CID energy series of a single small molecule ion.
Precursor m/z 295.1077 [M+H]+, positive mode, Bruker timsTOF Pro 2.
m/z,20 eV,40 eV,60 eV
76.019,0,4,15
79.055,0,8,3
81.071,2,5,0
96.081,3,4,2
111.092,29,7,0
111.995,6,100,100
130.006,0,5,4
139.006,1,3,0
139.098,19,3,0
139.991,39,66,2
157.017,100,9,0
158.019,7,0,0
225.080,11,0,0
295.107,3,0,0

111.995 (C5H3ClN+) becomes the base peak at high energy, while 157.017 (C6H6ClN2O+) holds that role at low energy.
{"fragments": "225.080 C11H14ClN2O+; 157.017 C6H6ClN2O+; 139.991 C6H3ClNO+; 139.098 C6H11N4+; 111.995 C5H3ClN+; 76.019 C5H2N+", "formula": "C12H15ClN6O", "smiles": "CCC(CC)(NC(=O)c1ccc(Cl)cn1)c1nnn[nH]1"}
